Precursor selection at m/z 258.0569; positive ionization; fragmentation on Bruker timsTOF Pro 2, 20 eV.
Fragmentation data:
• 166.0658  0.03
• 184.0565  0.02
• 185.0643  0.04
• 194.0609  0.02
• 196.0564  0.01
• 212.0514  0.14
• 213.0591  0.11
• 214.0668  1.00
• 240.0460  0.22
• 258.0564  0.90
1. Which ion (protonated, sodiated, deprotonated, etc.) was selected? [M+H]+
2. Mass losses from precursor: H2O (water) to 240.0460, CO2 (carbon dioxide) to 214.0668, CH2O2 (formic acid (or H2O + CO)) to 212.0514
3. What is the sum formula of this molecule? C14H8FNO3
4. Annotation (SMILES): O=C(O)c1ccc2noc(-c3ccc(F)cc3)c2c1
5. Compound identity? 3-(4-fluorophenyl)-2,1-benzoxazole-5-carboxylic acid
